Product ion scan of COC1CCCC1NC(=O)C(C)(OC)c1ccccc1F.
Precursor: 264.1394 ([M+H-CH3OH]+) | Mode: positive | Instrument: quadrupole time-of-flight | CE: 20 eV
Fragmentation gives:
67.0555 : 3; 82.0665 : 36; 84.0817 : 4; 97.0653 : 18; 114.0920 : 23; 121.0453 : 36; 123.0602 : 11; 124.0528 : 6; 138.0702 : 4; 149.0402 : 15; 166.0665 : 63; 168.0819 : 39; 204.1170 : 25; 232.1139 : 100; 236.1457 : 5; 264.1396 : 47
CCS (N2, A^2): 155.2
